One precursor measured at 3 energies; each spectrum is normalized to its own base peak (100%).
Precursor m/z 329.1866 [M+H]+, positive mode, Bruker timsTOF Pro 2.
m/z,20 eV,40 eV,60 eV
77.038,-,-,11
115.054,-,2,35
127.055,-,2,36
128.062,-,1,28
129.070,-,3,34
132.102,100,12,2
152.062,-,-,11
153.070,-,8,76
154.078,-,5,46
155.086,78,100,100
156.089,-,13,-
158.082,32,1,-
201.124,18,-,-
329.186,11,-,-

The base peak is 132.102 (C6H14NO2+) when the collision energy is low and 155.086 (C12H11+) when it is high.
{"fragments": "201.124 C9H17N2O3+, 158.082 C7H12NO3+, 155.086 C12H11+, 154.078 C12H10+, 153.070 C12H9+, 152.062 C12H8+, 132.102 C6H14NO2+, 129.070 C10H9+", "formula": "C19H24N2O3", "smiles": "COCC1CN(C(=O)NC(C)c2cccc3ccccc23)CCO1"}
